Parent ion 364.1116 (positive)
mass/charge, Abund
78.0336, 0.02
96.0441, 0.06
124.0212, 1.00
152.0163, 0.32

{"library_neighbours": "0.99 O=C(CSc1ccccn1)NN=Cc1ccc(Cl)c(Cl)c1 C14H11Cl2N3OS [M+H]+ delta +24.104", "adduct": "[M+H]+", "formula": "C20H17N3O2S", "fragments": "152.0163 C7H6NOS+; 124.0212 C6H6NS+", "smiles": "O=C(CSc1ccccn1)NN=Cc1cccc(Oc2ccccc2)c1", "instrument": "Orbitrap ID-X", "collision_energy": "NCE 60%"}
